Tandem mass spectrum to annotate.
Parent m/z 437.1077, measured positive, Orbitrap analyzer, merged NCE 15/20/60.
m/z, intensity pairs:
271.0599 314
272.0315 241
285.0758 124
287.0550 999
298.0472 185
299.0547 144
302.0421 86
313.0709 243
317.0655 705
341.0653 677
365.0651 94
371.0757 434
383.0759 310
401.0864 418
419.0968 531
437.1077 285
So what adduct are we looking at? [M+H]+. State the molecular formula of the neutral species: C20H20O11. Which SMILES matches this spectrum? COc1cc2c(=O)c3c(O)c(C4OC(CO)C(O)C(O)C4O)c(O)cc3oc2cc1O. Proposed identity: 7-O-Methylmangiferin. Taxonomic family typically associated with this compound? Polygalaceae.
